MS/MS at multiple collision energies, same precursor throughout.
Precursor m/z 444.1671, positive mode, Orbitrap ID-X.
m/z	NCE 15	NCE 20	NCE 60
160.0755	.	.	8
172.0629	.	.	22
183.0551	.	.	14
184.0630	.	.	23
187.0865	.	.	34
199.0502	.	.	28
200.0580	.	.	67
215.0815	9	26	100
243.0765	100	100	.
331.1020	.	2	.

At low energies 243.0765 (C13H11N2O3+) dominates the spectrum; 215.0815 (C12H11N2O2+) does so at high energies.
- Which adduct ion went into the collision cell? [M+H]+
- Major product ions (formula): 243.0765 C13H11N2O3+, 215.0815 C12H11N2O2+, 200.0580 C11H8N2O2+, 199.0502 C11H7N2O2+, 187.0865 C11H11N2O+, 184.0630 C11H8N2O+, 183.0551 C11H7N2O+
- Elemental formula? C24H21N5O4
- Structure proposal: COc1ccccc1-c1ccc(=O)n(CC(=O)Nc2ccccc2-c2ccc(=O)n(C)n2)n1
